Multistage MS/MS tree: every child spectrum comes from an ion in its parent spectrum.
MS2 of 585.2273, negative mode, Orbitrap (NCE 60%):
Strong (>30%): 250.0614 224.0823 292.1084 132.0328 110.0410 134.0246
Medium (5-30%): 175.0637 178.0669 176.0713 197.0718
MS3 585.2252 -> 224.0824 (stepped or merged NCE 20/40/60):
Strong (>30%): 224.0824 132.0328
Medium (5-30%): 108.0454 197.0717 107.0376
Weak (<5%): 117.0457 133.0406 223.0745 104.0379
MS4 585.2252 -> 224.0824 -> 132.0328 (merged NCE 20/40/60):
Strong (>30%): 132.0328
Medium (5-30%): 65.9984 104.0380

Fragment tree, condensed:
C31H30FN6O5- -(C18H20FN3O4)-> C13H10N3O- -(C6H6N)-> C7H4N2O-
What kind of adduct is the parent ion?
[M-H]-
Formula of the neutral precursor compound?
C31H31FN6O5
SMILES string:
O=C(NCCN1CCOCC1)c1cc2c(Oc3ccc(NC(=O)C4(C(=O)Nc5ccc(F)cc5)CC4)cc3)ccnc2[nH]1
Name:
Tyrosine kinase inhibitor
